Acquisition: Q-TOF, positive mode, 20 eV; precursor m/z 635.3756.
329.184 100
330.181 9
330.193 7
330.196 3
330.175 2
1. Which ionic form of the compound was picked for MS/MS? [2M+Na]+
2. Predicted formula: C17H26N2O3
3. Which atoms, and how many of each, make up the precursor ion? C34H52N4NaO6+
4. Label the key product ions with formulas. 329.184 C17H26N2NaO3+
